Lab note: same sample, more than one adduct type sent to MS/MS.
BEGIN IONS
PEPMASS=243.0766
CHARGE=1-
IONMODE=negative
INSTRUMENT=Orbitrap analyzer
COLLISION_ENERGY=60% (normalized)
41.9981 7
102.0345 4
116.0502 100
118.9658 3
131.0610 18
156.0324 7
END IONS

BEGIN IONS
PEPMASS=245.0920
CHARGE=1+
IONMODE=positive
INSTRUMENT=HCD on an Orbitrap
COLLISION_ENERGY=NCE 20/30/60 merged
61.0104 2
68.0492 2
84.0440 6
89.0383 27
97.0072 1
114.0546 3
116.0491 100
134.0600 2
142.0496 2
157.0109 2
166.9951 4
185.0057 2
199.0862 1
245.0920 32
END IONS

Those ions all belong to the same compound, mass 244.0839 from 243.0766 as [M-H]-, 244.0847 from 245.0920 as [M+H]+.
FORMULA: C13H12N2O3
FRAGMENTS: from the [M-H]- precursor, 156.0324 C9H4N2O-, 131.0610 C8H7N2-, 116.0502 C8H6N-, 102.0345 C7H4N-, 41.9981 CNO-
SMILES: c1c(C#N)cccc1CN1C(=O)CCC1C(=O)O
